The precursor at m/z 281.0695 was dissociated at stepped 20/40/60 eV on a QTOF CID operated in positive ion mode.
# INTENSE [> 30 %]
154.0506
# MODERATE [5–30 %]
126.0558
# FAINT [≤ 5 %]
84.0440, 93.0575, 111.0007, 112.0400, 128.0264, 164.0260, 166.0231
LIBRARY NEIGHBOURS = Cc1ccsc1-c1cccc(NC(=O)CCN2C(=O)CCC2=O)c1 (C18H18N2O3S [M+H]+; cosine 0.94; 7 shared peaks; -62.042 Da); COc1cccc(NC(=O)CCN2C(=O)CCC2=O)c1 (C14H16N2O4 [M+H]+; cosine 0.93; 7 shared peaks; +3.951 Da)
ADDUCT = [M+H]+
CANDIDATE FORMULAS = C13H13ClN2O3 (+2.7 ppm), C7H13F4N2O3P (+8.0 ppm), C7H11F2N6O2P (-9.6 ppm); 44 CHNOPSFCl formulas within 10 ppm
FORMULA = C13H13ClN2O3
PRECURSOR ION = C13H14ClN2O3+
GROUPS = amide, imide, benzene ring, aryl chloride
SMILES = O=C(CCN1C(=O)CCC1=O)Nc1ccc(Cl)cc1
NAME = N-(4-chlorophenyl)-3-(2,5-dioxopyrrolidin-1-yl)propanamide
